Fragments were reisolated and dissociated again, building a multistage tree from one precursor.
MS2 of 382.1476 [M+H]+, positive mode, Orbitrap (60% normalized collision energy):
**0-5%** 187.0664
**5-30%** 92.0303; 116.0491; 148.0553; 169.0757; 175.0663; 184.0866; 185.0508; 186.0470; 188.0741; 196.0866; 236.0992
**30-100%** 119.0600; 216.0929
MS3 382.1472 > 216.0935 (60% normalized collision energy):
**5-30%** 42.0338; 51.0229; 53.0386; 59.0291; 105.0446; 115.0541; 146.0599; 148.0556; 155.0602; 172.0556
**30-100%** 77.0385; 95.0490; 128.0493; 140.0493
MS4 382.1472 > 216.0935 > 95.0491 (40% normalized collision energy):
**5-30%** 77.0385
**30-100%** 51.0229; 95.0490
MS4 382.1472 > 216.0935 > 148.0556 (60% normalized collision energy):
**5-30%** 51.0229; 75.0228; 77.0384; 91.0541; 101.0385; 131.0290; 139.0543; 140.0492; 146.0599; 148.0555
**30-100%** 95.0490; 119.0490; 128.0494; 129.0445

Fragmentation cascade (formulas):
C20H18F2N5O+ -(C8H7FN2O)-> C12H11FN3+
- Which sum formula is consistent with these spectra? C20H17F2N5O
- SMILES: Cn1ncc(NC(=O)C(c2ccccc2)n2cnc3ccccc32)c1C(F)F
